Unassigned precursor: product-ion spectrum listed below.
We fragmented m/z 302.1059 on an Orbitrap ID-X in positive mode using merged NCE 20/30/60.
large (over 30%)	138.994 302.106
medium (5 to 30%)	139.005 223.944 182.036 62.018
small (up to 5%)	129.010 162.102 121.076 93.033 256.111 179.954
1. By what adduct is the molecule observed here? [M+H]+
2. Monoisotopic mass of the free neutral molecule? 301.0982
3. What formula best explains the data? C16H16ClN3O
4. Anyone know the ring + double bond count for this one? 10
5. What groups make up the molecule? amide; aniline nitrogen; benzene ring; pyridine; piperazine; aryl chloride
6. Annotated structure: O=C(c1ccccc1Cl)N1CCN(c2ccccn2)CC1
